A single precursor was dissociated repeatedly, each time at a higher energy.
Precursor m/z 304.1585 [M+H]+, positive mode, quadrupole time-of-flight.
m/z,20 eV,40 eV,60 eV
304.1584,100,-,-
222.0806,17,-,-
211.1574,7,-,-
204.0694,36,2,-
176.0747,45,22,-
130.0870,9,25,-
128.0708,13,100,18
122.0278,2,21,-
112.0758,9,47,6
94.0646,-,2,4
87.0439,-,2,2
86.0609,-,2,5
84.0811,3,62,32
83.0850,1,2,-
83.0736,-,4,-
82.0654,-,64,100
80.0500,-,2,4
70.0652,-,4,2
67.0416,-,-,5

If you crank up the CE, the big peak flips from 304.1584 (C14H26NO4S+) to 82.0654 (C5H8N+).
Candidate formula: C14H25NO4S
Structure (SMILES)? CCS(=O)(=O)N1CCC(C(=O)OC2CCCCC2)CC1
